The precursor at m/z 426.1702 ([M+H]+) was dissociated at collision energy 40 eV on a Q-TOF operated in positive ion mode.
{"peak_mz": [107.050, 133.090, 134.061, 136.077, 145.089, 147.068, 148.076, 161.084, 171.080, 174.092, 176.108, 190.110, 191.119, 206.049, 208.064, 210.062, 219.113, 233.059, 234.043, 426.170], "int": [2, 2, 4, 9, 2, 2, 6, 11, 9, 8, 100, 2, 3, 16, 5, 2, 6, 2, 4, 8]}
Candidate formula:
C22H24ClN5O2
Fragmentation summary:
206.049 C10H9ClN3+, 176.108 C11H14NO+, 174.092 C11H12NO+, 148.076 C9H10NO+, 136.077 C8H10NO+
Which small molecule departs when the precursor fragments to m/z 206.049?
C12H16N2O2
Which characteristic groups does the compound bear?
amide; methoxy; aniline nitrogen; benzene ring; pyridine; pyrrolidine; pyrazole
Tentative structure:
COc1cccc(N2CCC(NC(=O)c3nc(-n4nc(C)cc4C)ccc3Cl)C2)c1
